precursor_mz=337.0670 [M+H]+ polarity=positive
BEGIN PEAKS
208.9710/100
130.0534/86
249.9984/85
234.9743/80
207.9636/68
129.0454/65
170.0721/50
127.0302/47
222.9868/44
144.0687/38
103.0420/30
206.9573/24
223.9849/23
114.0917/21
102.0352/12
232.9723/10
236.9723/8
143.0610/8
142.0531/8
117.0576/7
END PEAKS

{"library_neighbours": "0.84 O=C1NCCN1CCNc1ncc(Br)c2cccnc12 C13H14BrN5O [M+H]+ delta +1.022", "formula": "C14H17BrN4O", "fragments": "249.9984 C10H9BrN3+; 208.9710 C8H6BrN2+; 207.9636 C8H5BrN2+; 130.0534 C8H6N2+; 129.0454 C8H5N2+", "groups": "tertiary amine, pyridine, morpholine, aryl bromide", "smiles": "Brc1cnc(NCCN2CCOCC2)c2ncccc12", "instrument": "Bruker timsTOF Pro 2", "collision_energy": "60 eV", "ccs": "165.8"}
